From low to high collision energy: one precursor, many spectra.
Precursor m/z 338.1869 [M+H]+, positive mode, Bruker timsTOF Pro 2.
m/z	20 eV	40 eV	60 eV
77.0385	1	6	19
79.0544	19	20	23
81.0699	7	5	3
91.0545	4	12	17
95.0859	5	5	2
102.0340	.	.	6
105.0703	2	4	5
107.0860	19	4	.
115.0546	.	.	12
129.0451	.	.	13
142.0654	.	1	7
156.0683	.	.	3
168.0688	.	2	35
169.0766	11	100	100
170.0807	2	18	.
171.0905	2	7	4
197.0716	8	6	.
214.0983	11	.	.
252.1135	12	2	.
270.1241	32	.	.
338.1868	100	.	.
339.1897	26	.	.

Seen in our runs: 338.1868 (C20H24N3O2+) tops the low-energy scan, 169.0766 (C11H9N2+) tops the high-energy scan.
FRAGMENTS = 270.1241 C15H16N3O2+, 252.1135 C15H14N3O+, 214.0983 C12H12N3O+, 169.0766 C11H9N2+, 168.0688 C11H8N2+, 129.0451 C8H5N2+, 107.0860 C8H11+, 91.0545 C7H7+
FORMULA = C20H23N3O2
SMILES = O=C(NC1CCOC(C2CC2)C1)c1nc2ccccc2nc1C1CC1
